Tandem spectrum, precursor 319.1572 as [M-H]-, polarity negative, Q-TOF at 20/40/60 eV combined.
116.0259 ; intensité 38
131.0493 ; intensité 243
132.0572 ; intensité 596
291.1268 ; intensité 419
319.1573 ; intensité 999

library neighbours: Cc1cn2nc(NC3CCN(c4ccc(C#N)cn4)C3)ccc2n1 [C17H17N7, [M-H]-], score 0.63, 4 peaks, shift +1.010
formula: C19H20N4O
smiles: Cc1nc2c(C(=O)NCC3(c4ccccc4)CCC3)ccnc2[nH]1
name: 2-methyl-N-[(1-phenylcyclobutyl)methyl]-3H-imidazo[4,5-b]pyridine-7-carboxamide
